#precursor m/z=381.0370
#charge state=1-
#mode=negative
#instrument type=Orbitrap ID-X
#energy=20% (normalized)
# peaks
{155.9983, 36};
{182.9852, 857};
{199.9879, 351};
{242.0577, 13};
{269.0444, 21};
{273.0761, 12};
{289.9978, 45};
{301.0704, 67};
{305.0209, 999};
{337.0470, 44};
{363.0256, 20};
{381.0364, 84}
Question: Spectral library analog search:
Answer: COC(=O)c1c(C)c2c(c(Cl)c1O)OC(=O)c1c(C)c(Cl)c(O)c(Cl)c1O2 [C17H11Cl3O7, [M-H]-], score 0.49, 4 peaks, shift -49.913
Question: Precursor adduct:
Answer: [M-H]-
Question: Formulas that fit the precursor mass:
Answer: C14H7ClN10O2 (+0.2 ppm), C12H19F4O3PS2 (-1.7 ppm), C14H14F4N2O2S2 (+2.6 ppm), C17H15ClO8 (-3.3 ppm), C10H14F4N2O7S (-3.9 ppm); 99 CHNOPSFCl formulas within 5 ppm
Question: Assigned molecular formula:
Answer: C17H15ClO8
Question: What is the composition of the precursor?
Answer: C17H14ClO8-
Question: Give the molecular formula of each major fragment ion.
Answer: 305.0209 C15H10ClO5-, 301.0704 C16H13O6-, 289.9978 C14H7ClO5-, 199.9879 C8H5ClO4-, 182.9852 C8H4ClO3-
Question: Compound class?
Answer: Benzenoids > Benzene and substituted derivatives > Diphenylethers
Question: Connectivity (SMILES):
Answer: COC(=O)c1cc(O)cc(OC)c1Oc1c(Cl)c(C)cc(O)c1C(=O)O
